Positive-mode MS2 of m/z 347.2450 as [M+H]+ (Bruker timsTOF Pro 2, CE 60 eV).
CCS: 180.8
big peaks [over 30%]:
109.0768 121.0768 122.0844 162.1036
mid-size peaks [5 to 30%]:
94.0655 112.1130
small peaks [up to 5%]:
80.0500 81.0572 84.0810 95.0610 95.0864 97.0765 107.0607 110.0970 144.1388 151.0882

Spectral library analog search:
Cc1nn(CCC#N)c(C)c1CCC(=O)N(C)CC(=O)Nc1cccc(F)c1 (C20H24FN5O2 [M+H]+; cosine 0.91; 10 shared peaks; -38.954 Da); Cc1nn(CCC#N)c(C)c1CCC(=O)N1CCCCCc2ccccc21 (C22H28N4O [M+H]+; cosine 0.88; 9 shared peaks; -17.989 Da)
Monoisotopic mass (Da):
346.2369
What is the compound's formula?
C19H30N4O2
Formula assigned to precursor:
C19H31N4O2+
Formula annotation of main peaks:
162.1036 C9H12N3+; 122.0844 C7H10N2+; 109.0768 C6H9N2+
Predicted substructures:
amide, methoxy, nitrile, pyrazole
What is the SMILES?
COCC1CCCCN(C(=O)CCc2c(C)nn(CCC#N)c2C)C1
